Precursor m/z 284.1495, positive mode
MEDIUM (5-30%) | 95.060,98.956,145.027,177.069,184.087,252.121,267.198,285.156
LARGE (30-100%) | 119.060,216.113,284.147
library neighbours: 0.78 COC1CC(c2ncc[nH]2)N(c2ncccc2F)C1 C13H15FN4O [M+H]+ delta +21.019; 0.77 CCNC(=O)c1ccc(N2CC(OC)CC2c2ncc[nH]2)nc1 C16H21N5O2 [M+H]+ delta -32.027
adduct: [M+H]+
neutral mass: 283.1433
candidate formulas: C11H22FNO6 (-3.2 ppm), C15H17N5O (-3.8 ppm), C12H18FN5O2 (-7.9 ppm); 15 CHNOPSFCl formulas within 10 ppm
formula: C15H17N5O
fragments: 252.121 C14H14N5+; 216.113 C12H14N3O+; 184.087 C11H10N3+; 119.060 C7H7N2+; 95.060 C5H7N2+
neutral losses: CH4O (methanol) to 252.121
name: 6-[(4R)-2-(1H-imidazol-2-yl)-4-methoxypyrrolidin-1-yl]-2-methylpyridine-3-carbonitrile
smiles: COC1CC(c2ncc[nH]2)N(c2ccc(C#N)c(C)n2)C1
instrument: Bruker timsTOF Pro 2
collision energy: 20 eV
ccs: 167.3
